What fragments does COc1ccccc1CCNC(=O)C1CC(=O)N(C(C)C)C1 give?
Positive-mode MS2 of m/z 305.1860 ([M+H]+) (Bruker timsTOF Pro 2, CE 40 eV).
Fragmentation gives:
+++ (30-100%) at m/z 135.081 [C9H11O+].
++ (5-30%) at m/z 72.081 [C4H10N+] / 79.055 [C6H7+] / 84.045 [C4H6NO+] / 103.055 [C8H7+] / 105.071 [C8H9+] / 120.058 [C8H8O+] / 216.102 [C13H14NO2+].
+ (0-5%) at m/z 77.039 [C6H5+] / 234.113 [C13H16NO3+].
Ion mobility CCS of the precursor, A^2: 168.0
